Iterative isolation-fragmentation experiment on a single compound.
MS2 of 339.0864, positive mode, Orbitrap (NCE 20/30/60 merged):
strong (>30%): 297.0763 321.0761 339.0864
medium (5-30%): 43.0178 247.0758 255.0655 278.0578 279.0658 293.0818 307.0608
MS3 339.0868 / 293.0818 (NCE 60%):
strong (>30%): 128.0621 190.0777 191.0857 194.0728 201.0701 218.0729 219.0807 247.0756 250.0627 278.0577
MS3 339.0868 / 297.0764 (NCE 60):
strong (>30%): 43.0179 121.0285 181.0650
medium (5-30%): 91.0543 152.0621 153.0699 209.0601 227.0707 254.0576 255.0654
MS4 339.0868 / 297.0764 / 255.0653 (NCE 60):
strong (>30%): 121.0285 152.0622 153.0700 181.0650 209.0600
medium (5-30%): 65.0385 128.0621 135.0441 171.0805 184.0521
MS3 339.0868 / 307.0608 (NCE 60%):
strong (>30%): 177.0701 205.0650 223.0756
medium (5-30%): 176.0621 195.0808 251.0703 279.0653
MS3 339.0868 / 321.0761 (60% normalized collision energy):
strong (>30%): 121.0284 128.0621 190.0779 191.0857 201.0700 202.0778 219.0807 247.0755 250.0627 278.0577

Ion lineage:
C19H15O6+, minus CH2O2 gives C18H13O4+
C19H15O6+, minus C2H2O gives C17H13O5+, minus C2H2O gives C15H11O4+
C19H15O6+, minus CH4O gives C18H11O5+
C19H15O6+, minus H2O gives C19H13O5+
{"adduct": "[M+H]+", "formula": "C19H14O6", "class": "Phenylpropanoids and polyketides > Angucyclines", "smiles": "CC1(O)CC(=O)c2c(cc(O)c3c2C(=O)c2cccc(O)c2C3=O)C1", "name": "Rabelomycin"}
